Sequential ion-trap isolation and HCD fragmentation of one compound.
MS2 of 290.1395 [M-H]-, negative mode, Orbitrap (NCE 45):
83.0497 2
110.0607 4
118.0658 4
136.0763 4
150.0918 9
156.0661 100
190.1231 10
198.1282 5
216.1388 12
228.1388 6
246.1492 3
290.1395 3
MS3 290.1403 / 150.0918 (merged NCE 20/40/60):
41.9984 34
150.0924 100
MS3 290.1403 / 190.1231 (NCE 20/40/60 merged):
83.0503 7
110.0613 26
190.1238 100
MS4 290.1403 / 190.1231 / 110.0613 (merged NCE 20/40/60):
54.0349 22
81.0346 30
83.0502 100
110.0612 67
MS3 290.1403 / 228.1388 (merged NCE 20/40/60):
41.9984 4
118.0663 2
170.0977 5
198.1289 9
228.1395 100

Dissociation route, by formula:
C16H20NO4-, minus C7H8O3 gives C9H12NO-
C16H20NO4-, minus C4H4O3 gives C12H16NO-, minus C6H8 gives C6H8NO-
C16H20NO4-, minus CH2O3 gives C15H18NO-
formula: C16H21NO4
smiles: O=C(O)C1CC2OCCC2N1C(=O)C1CC2C=CC1CC2
